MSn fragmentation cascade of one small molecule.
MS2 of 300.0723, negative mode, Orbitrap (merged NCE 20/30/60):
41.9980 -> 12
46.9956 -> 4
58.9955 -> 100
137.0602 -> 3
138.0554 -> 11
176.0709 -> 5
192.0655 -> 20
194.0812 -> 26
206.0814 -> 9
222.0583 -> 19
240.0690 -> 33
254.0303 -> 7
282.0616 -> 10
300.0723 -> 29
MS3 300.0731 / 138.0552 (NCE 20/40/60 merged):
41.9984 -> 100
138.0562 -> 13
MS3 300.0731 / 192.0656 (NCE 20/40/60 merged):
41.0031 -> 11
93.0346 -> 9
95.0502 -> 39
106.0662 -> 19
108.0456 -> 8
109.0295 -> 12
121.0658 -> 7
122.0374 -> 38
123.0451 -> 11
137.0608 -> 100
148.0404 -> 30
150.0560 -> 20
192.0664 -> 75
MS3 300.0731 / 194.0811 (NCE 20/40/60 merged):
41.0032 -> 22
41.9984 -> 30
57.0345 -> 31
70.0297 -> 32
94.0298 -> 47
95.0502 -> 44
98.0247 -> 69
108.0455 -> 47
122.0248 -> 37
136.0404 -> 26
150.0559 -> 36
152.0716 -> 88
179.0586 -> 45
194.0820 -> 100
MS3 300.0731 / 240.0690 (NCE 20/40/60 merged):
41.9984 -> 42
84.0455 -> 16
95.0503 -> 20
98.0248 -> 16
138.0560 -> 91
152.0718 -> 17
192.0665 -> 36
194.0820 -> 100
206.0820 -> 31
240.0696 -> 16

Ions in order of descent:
C13H18NO3S2-, minus C6H10OS2 gives C7H8NO2-
C13H18NO3S2-, minus C3H8S2 gives C10H10NO3-
C13H18NO3S2-, minus C3H6S2 gives C10H12NO3-
C13H18NO3S2-, minus C2H4S gives C11H14NO3S-
1. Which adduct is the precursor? [M-H]-
2. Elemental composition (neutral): C13H19NO3S2
3. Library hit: N-[(6-Hydroxy-1,4-dithiepan-6-yl)methyl]-2,5-dimethylfuran-3-carboxamide
4. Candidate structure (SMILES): Cc1cc(C(=O)NCC2(O)CSCCSC2)c(C)o1
